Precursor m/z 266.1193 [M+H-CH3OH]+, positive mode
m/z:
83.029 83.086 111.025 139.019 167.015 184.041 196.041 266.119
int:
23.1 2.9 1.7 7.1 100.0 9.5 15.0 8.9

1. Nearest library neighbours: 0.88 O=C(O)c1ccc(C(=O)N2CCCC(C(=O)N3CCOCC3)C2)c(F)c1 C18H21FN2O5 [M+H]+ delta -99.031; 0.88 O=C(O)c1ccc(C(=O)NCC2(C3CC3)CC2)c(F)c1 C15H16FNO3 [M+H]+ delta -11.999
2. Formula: C15H20FNO4
3. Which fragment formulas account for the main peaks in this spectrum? 196.041 C9H7FNO3+, 184.041 C8H7FNO3+, 167.015 C8H4FO3+, 139.019 C7H4FO2+
4. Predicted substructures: carboxylic acid, amide, methoxy, benzene ring, aryl fluoride
5. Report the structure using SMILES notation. COC(CNC(=O)c1ccc(C(=O)O)cc1F)C(C)(C)C
6. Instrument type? Bruker timsTOF Pro 2
7. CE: 20/40/60 eV combined
8. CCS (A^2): 158.8
